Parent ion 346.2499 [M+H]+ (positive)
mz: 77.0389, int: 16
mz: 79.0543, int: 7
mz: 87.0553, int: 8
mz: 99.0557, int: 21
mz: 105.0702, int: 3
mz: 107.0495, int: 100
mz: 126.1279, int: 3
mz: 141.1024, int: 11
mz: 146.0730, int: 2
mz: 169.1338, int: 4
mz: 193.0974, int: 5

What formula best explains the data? C20H31N3O2. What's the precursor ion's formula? C20H32N3O2+. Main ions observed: 141.1024 C7H13N2O+; 107.0495 C7H7O+; 99.0557 C4H7N2O+; 87.0553 C3H7N2O+; 77.0389 C6H5+. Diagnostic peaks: 77.0389 = phenyl. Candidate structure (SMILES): N(CCN1CCCCC1C)C(=O)N(Cc1cccc(O)c1)CC1CC1. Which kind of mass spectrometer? Bruker timsTOF Pro 2. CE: 60 eV. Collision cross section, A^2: 186.2.
